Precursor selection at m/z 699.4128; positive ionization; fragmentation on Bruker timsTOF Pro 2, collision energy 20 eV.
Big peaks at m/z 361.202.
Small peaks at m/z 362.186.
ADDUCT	[2M+Na]+
FORMULA	C20H26N4O
PRECURSOR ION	C40H52N8NaO2+
